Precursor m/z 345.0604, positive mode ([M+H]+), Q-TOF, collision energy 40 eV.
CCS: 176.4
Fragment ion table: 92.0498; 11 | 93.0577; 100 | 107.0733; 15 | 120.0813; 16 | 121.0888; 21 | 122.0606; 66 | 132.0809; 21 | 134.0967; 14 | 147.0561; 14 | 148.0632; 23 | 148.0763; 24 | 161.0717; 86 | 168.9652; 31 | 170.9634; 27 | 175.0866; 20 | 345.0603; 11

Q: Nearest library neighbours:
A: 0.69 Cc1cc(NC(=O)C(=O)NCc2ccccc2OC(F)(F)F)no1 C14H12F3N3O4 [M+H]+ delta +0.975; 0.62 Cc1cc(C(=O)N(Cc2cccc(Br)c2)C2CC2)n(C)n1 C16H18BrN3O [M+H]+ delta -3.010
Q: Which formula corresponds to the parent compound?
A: C17H17BrN2O
Q: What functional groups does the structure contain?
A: amide; benzene ring; pyridine; aryl bromide
Q: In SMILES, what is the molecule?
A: Cc1ccc(C(=O)N(Cc2cccc(Br)c2)C2CC2)cn1
